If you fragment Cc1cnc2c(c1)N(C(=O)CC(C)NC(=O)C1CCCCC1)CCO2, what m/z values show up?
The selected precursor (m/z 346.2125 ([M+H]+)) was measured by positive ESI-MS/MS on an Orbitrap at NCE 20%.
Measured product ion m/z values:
151.086 = 100, 196.133 = 34, 219.112 = 10, 346.212 = 24
